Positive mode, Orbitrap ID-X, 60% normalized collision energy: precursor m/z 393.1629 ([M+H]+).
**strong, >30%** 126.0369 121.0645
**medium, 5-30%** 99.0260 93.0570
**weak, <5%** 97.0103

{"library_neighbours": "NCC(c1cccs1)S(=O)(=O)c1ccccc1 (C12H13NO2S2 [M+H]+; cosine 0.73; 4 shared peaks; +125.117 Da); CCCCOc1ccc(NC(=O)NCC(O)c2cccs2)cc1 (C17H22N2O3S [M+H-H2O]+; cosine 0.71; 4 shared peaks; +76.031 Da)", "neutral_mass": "392.1558", "candidate_formulas": "C23H24N2O2S (-0.6 ppm), C18H25ClN6S (+1.6 ppm), C19H27ClF2O4 (-2.5 ppm); 61 CHNOPSFCl formulas within 5 ppm", "formula": "C23H24N2O2S", "fragments": "126.0369 C6H8NS+, 121.0645 C8H9O+, 99.0260 C5H7S+", "rdbe": "13", "smiles": "O(C)c1ccc(CC(=O)NCC(c2cccs2)N2CCc3ccccc32)cc1"}
